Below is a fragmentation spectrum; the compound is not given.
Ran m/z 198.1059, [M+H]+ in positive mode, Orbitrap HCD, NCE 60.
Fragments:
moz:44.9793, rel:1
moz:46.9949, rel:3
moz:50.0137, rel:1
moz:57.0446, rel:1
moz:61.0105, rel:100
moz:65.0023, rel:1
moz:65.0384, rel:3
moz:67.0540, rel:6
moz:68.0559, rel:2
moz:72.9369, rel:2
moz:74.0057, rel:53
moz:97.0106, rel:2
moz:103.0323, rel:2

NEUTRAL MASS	197.0987
PRECURSOR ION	C9H16N3S+
FRAGMENTS	74.0057 C2H4NS+, 67.0540 C5H7+
FORMULA	C9H15N3S
RDBE	4
GROUPS	tertiary amine; thioether; alkyne
SMILES	C#CC(C)(C)N1CN=C(SC)NC1
